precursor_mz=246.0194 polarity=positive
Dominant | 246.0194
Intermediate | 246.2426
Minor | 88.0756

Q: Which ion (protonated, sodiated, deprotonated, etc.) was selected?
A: [M+Na]+
Q: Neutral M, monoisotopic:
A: 223.0303
Q: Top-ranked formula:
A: C10H9NO3S
Q: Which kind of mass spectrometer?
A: Orbitrap ID-X
Q: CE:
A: stepped or merged NCE 20/30/60
